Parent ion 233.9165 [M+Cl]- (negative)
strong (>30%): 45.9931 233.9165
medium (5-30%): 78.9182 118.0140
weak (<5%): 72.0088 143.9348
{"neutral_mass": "198.9480", "formula": "C3H6BrNO4", "precursor_ion": "C3H6BrClNO4-", "groups": "alcohol, nitro", "smiles": "O=[N+]([O-])C(Br)(CO)CO", "name": "bronopol", "instrument": "Orbitrap ID-X, MSn scans merged into one pseudo-MS2", "collision_energy": "merged NCE 15/20/40/60"}
